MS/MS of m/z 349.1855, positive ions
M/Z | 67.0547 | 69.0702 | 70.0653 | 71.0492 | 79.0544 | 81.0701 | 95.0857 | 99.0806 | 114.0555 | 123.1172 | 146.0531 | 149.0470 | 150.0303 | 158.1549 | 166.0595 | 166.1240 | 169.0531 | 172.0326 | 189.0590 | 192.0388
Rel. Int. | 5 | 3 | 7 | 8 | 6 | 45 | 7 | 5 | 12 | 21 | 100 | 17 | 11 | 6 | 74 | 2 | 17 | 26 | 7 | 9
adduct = [M+H]+
formula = C15H23F3N4O2
precursor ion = C15H24F3N4O2+
fragments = 166.0595 C5H7F3N3+, 123.1172 C9H15+, 81.0701 C6H9+
smiles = Cn1cc(NC(=O)NCCC2CCC(C)(C)CO2)c(C(F)(F)F)n1
instrument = Bruker timsTOF Pro 2
collision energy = 40 eV
ccs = 180.1
